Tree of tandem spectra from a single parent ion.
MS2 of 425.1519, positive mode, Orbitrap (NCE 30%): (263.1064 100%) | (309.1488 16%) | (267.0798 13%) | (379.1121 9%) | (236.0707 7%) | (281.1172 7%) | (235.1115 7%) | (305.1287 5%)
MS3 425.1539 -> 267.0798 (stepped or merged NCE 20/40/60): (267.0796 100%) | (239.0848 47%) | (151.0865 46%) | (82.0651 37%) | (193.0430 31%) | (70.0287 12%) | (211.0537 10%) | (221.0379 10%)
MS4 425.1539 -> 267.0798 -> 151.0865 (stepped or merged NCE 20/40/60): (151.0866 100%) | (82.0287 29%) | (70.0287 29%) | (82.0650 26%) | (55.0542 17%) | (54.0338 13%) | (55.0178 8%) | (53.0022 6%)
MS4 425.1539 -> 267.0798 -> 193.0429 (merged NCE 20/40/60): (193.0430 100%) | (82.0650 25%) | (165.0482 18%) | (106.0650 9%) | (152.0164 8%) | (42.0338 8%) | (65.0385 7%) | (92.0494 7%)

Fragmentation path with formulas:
C23H25N2O4S+ -(C11H10O)-> C12H15N2O3S+ -(C4H4O2S)-> C8H11N2O+
C23H25N2O4S+ -(C11H10O)-> C12H15N2O3S+ -(C3H6O2)-> C9H9N2OS+
Question: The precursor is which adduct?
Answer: [M+H]+
Question: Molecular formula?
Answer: C23H24N2O4S
Question: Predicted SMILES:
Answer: CCCC1=C(C(=O)OCC)C(c2c(OC)ccc3ccccc23)N2C(=O)CSC2=N1
Question: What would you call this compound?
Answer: ETHYL 5-(2-METHOXYNAPHTHALEN-1-YL)-3-OXO-7-PROPYL-2H,3H,5H-[1,3]THIAZOLO[3,2-A]PYRIMIDINE-6-CARBOXYLATE
